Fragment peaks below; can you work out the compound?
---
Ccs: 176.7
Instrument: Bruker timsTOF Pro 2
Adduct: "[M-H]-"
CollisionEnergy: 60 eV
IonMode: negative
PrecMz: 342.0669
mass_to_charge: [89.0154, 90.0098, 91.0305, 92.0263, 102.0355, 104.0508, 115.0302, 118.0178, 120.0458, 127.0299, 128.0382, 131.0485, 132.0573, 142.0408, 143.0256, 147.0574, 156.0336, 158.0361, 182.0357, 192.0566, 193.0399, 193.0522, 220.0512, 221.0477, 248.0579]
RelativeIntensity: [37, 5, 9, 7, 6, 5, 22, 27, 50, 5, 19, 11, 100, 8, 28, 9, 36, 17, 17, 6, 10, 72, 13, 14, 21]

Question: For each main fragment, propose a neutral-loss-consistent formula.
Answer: 132.0573 C7H6N3-; 115.0302 C7H3N2-; 89.0154 C5HN2-
Question: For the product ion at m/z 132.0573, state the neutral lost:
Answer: C8H6N2O3S
Question: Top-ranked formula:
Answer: C15H13N5O3S
Question: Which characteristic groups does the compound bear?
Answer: aniline nitrogen; sulfonamide; benzene ring; pyridine; pyrazole
Question: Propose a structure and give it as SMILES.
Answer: CCc1noc2ncc(S(=O)(=O)Nc3cccc4[nH]ncc34)cc12
